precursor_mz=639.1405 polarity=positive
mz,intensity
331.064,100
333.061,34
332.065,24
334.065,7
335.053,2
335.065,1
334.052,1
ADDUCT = [2M+Na]+
FORMULA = C15H17ClN2OS
INSTRUMENT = Bruker timsTOF Pro 2
COLLISION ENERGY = 20 eV
CCS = 240.8
